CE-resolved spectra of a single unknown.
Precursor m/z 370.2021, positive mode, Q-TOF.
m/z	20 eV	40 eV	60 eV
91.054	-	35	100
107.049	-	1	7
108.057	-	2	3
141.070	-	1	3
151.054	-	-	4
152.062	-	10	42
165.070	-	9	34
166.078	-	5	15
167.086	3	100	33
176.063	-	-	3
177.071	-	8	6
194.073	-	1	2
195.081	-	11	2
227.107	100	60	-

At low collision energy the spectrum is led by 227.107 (C15H15O2+); at high energy, 91.054 (C7H7+) takes over.
By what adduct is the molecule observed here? [M+H]+
Exercise: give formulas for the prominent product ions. 227.107 C15H15O2+; 195.081 C14H11O+; 167.086 C13H11+; 166.078 C13H10+; 165.070 C13H9+; 152.062 C12H8+; 91.054 C7H7+
So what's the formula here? C22H27NO4
Deduced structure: COc1ccc(CN2CCOC3(CCOC3)C2)cc1OCc1ccccc1
